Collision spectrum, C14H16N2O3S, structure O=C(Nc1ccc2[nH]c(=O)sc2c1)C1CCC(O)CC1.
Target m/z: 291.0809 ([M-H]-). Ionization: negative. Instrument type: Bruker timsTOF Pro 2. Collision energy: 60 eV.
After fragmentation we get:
81.974 = 2, 82.982 = 12, 83.990 = 3, 101.014 = 3, 102.021 = 16, 108.999 = 3, 135.002 = 42, 136.009 = 25, 137.017 = 17, 150.001 = 5, 164.005 = 100, 190.992 = 8
CCS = 182.3
